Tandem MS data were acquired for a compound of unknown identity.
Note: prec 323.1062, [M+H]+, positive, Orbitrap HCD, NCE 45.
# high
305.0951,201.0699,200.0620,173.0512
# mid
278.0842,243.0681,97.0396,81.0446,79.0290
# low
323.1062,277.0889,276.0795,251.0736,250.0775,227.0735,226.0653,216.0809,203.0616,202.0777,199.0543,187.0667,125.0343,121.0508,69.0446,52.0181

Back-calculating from [M+H]+, 323.1062 - 1.0073 yields a neutral mass of 322.0989 Da.
38 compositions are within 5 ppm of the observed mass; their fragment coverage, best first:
C10H19ClN6O2S +3.3 ppm, 99%
C16H11FN6O +3.4 ppm, 99%
C9H19N6O3PS +3.8 ppm, 99%
Equal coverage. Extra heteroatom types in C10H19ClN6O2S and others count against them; C16H11FN6O stands (+3.4 ppm, RDBE 14).
Proposed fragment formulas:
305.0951 C16H10FN6+, loss of water (H2O)
243.0681 C12H8FN4O+, loss of C4H4N2
200.0620 C11H7FN3+, loss of C5H5N3O
81.0446 C4H5N2+, loss of C12H7FN4O
79.0290 C4H3N2+, loss of C12H9FN4O
For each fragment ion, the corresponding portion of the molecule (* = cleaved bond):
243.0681 *C(=O)NNc1nc2cc(F)ccc2n2cccc12
200.0620 *Nc1nc2cc(F)ccc2n2cccc12
81.0446 *c1cnccn1
79.0290 *c1cnccn1
What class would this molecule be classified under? Benzodiazines
Formula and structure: C16H11FN6O; O=C(NNc1nc2cc(F)ccc2n2cccc12)c1cnccn1
